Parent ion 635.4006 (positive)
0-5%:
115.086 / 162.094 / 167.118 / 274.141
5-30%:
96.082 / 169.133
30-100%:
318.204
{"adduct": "[2M+H]+", "formula": "C15H23N7O", "fragments": "318.204 C15H24N7O+, 169.133 C9H17N2O+, 96.082 C6H10N+", "rdbe": "8", "groups": "amide; tertiary amine; piperidine; pyrimidine", "smiles": "Cc1cc(NC2CCN(CC(=O)N(C)C)CC2)n2ncnc2n1", "instrument": "Bruker timsTOF Pro 2", "collision_energy": "20/40/60 eV combined", "ccs": "238.8"}
